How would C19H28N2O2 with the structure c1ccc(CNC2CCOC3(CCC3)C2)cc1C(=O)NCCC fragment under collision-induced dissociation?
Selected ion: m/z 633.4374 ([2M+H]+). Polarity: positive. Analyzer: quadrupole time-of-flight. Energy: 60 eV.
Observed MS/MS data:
big peaks: 219.149 [C13H19N2O+]; 176.107 [C11H14NO+] | mid-size peaks: 119.049 [C8H7O+]; 231.149 [C14H19N2O+]; 95.086 [C7H11+]; 193.134 [C11H17N2O+]; 317.223 [C19H29N2O2+]; 125.097 [C8H13O+] | small peaks: 249.159 [C14H21N2O2+]; 71.049 [C4H7O+]
Collision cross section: 255.5
